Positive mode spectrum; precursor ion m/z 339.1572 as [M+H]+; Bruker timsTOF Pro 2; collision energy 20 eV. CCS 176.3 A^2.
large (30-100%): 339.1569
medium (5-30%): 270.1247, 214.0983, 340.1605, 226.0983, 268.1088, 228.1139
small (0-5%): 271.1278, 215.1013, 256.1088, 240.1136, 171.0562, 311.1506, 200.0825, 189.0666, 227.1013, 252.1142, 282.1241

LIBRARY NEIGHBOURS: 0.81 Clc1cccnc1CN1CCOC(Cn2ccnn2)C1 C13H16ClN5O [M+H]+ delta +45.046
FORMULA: C17H18N6O2
GROUPS: benzene ring, morpholine, pyrimidine
SMILES: c1ccc(Oc2ccnc(N3CCOC(Cn4ccnn4)C3)n2)cc1
NAME: 4-(4-phenoxypyrimidin-2-yl)-2-[(1H-1,2,3-triazol-1-yl)methyl]morpholine
